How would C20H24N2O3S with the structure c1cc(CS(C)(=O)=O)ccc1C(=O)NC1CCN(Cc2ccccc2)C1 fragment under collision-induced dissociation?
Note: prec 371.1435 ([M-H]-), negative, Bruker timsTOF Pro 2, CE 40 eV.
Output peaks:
mass/charge Abundance
78.9857     40
106.0411    7
133.0548    34
133.0651    19
160.0754    26
169.0325    7
174.0912    100
201.1004    10
292.1583    37
307.1454    20
Ion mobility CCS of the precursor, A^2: 203.7
